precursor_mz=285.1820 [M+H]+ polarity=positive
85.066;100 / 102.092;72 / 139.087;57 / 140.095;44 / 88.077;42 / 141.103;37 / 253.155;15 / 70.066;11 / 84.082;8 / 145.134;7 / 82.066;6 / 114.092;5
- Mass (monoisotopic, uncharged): 284.1736
- Empirical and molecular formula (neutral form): C14H24N2O4
- Ion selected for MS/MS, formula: C14H25N2O4+
- Interpreted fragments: 140.095 C7H12N2O+, 139.087 C7H11N2O+, 102.092 C5H12NO+, 88.077 C4H10NO+, 85.066 C5H9O+
- Substructures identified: amide, lactam, methoxy
- Elucidated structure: COCCN1CCCN(C(=O)C2OCCC2C)CC1=O
- Which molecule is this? 1-(2-methoxyethyl)-4-[(2S,3R)-3-methyloxolane-2-carbonyl]-1,4-diazepan-2-one
- Instrument: Bruker timsTOF Pro 2
- Collision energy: 40 eV
